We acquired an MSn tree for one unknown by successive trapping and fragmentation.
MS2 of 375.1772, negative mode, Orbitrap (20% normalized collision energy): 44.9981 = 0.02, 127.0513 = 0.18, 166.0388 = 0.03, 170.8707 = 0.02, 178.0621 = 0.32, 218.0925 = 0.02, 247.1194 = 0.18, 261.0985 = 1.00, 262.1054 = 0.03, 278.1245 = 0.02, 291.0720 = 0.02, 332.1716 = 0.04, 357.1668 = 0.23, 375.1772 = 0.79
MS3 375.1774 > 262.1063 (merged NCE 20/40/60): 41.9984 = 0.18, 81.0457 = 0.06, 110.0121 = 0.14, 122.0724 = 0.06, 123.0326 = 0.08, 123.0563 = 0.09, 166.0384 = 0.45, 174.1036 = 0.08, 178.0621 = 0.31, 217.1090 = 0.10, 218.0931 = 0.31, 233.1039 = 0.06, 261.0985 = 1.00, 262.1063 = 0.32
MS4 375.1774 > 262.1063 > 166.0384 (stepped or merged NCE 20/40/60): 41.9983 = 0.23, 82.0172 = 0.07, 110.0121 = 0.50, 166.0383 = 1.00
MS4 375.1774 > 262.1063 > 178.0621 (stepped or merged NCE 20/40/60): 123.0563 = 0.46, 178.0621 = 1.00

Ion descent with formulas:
C17H23N6O4- -(C5H9N2O)-> C12H14N4O3- -(C5H8N2)-> C7H6N2O3-
C17H23N6O4- -(C5H9N2O)-> C12H14N4O3- -(C4H6NO)-> C8H8N3O2-
Adduct: [M-H]-
Formula: C17H24N6O4
Name: L-Prolinamide,5-oxo-L-prolyl-3-methyl-L-histidyl-
Smiles: Cn1cncc1CC(NC(=O)C1CCC(=O)N1)C(=O)N1CCCC1C(N)=O
